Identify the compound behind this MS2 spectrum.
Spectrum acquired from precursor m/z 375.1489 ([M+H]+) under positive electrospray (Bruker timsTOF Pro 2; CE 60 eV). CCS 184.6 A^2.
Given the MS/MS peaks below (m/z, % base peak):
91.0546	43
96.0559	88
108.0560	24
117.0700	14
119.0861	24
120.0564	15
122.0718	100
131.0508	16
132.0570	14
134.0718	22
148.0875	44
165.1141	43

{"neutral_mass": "374.1413", "precursor_ion": "C18H23N4O3S+", "fragments": "165.1141 C8H13N4+, 148.0875 C8H10N3+, 122.0718 C6H8N3+, 96.0559 C4H6N3+, 91.0546 C7H7+", "diagnostic_ions": "91.0546 = benzyl/tropylium", "formula": "C18H22N4O3S", "rdbe": "10", "groups": "aniline nitrogen, sulfonamide, benzene ring, piperazine", "smiles": "CC1(C)Cc2cccc(S(=O)(=O)N3CCN(c4cccnn4)CC3)c2O1"}
